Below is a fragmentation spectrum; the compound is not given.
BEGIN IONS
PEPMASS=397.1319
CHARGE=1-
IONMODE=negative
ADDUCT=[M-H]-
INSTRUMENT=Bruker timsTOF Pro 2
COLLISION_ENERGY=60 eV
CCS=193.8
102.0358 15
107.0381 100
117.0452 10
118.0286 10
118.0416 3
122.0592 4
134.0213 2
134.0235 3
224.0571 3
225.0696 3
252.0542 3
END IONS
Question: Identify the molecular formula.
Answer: C23H18N4O3
Question: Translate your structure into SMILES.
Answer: c1(C(=O)Nc2cccc(OC)c2)ccccc1NC(=O)c1cnc2ccccc2n1
Question: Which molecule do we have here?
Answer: N-{2-[(3-methoxyphenyl)carbamoyl]phenyl}quinoxaline-2-carboxamide
